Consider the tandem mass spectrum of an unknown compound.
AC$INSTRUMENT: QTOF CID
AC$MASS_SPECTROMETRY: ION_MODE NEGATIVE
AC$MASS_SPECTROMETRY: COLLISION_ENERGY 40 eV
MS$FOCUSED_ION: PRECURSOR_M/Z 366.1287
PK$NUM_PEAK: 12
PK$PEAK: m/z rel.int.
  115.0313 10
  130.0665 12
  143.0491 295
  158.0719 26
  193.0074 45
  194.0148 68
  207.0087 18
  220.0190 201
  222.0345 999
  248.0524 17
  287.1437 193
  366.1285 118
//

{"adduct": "[M-H]-", "formula": "C20H21N3O2S", "name": "6-methanesulfonyl-N-(7-methyl-1,2,3,4-tetrahydronaphthalen-1-yl)quinazolin-4-amine", "smiles": "Cc1ccc2c(c1)C(Nc1ncnc3ccc(S(C)(=O)=O)cc13)CCC2"}
